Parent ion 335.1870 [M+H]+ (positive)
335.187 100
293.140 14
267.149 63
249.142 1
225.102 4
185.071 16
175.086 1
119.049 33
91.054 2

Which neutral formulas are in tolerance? C20H22N4O (+1.1 ppm), C12H23F5N4O (+1.6 ppm), C12H26N6O3S (+3.0 ppm); 34 CHNOPSFCl formulas within 10 ppm
What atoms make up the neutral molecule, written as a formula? C20H22N4O
Assigned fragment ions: 267.149 C17H19N2O+, 185.071 C11H9N2O+, 119.049 C8H7O+
Predicted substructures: amide, benzene ring, pyridine, imidazole
Enter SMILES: c1(Cn2ccnc2)cccc(C(=O)N(Cc2ccccn2)C(C)C)c1
MS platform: Bruker timsTOF Pro 2
Collision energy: 20 eV
Collision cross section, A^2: 261.0
